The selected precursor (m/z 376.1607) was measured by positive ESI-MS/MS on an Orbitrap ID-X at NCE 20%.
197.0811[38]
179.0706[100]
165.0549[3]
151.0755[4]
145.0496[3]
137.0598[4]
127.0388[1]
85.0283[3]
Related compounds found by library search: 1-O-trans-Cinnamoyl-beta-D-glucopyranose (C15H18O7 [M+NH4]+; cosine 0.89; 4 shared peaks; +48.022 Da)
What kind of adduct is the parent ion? [M+NH4]+
Formulas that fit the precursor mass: C17H26O4S2 (-1.1 ppm), C18H25ClFO2P (+1.1 ppm), C16H22O9 (+1.4 ppm), C9H19F5N4O5 (-1.9 ppm); 43 CHNOPSFCl formulas within 5 ppm
Give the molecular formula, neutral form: C16H22O9
Interpreted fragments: 197.0811 C10H13O4+; 179.0706 C10H11O3+; 151.0755 C9H11O2+; 145.0496 C6H9O4+; 137.0598 C8H9O2+
What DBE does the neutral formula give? 6
Functional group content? carboxylic acid; alcohol; methoxy; glycoside; benzene ring
Putative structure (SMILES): COc1c(CCC(=O)O)cccc1OC1OC(CO)C(O)C(O)C1O
